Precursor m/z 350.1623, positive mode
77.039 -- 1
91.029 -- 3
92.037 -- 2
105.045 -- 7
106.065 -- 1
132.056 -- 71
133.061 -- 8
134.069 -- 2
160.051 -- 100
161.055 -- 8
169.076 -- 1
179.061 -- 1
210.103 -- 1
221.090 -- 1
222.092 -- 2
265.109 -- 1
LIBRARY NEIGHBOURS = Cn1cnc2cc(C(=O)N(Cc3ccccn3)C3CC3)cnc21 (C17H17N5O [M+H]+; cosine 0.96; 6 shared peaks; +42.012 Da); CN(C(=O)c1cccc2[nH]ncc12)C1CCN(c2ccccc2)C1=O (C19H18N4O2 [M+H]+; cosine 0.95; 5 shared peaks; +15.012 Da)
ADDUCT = [M+H]+
FORMULA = C19H19N5O2
FRAGMENTS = 160.051 C8H6N3O+, 132.056 C7H6N3+
SMILES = Cc1nc2cc(C(=O)Nc3cc(C(=O)NC4CC4)ccc3C)cnc2[nH]1
INSTRUMENT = Bruker timsTOF Pro 2
COLLISION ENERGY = 60 eV
CCS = 184.3
